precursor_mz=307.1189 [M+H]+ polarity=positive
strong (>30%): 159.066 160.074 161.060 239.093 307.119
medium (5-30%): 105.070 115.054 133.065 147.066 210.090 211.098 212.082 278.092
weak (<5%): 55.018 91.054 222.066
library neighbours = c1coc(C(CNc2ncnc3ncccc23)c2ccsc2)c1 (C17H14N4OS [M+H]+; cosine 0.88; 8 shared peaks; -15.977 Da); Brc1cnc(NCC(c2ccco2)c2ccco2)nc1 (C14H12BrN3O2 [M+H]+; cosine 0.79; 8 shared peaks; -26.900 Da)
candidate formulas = C17H14N4O2 (-0.2 ppm), C9H16ClFN8O (-1.1 ppm), C11H20Cl2N6 (-3.4 ppm), C12H14F4N4O (+4.1 ppm), C13H23Cl2F3 (-4.1 ppm); 25 CHNOPSFCl formulas within 5 ppm
formula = C17H14N4O2
precursor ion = C17H15N4O2+
fragments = 239.093 C13H11N4O+; 161.060 C10H9O2+; 160.074 C8H8N4+; 159.066 C8H7N4+; 147.066 C7H7N4+
name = N-[2,2-Bis(furan-2-yl)ethyl]pyrido[3,4-d]pyrimidin-4-amine
smiles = n1cnc(NCC(c2ccco2)c2ccco2)c2ccncc12
instrument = Orbitrap ID-X
collision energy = NCE 30%
